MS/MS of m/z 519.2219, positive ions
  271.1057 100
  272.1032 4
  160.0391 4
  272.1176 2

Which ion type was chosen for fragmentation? [2M+Na]+
What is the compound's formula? C13H16N2O3
Fragment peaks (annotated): 271.1057 C13H16N2NaO3+
Molecular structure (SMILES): Cc1cccc(C(=O)N2CCCC(C(=O)O)C2)n1
MS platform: Bruker timsTOF Pro 2
Energy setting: 40 eV
Collision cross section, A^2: 211.7
